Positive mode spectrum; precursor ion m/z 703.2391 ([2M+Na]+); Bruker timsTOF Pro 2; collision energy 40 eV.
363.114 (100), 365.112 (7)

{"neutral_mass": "340.1245", "formula": "C19H20N2O2S", "groups": "amide, thioether, benzene ring", "smiles": "c1cccc2c1SCC2C(=O)Nc1ccc(C)cc1C(=O)N(C)C"}
